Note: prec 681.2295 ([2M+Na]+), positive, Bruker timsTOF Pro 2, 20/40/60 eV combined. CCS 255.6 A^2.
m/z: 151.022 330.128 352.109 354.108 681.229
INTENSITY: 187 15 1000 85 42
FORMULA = C17H19N3O2S
RDBE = 10
